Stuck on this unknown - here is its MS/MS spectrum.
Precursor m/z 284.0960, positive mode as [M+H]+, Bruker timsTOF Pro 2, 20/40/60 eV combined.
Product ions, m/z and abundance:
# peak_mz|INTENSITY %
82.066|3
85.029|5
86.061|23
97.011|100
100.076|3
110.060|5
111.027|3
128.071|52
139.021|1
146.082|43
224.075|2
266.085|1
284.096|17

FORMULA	C13H17NO4S
SMILES	N1(C(=O)CCc2cccs2)CCOC(CC(=O)O)C1
